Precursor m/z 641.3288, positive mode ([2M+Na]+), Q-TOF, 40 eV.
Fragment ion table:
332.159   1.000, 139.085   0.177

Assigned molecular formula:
C15H23N3O4
Determine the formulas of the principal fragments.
332.159 C15H23N3NaO4+; 139.085 C5H12N2NaO+
Substructure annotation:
ester; amide
Can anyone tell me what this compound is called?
ethyl 2,4-dimethyl-5-{[(propylcarbamoyl)methyl]carbamoyl}-1H-pyrrole-3-carboxylate
Structure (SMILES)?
CCCNC(=O)CNC(=O)c1[nH]c(C)c(C(=O)OCC)c1C
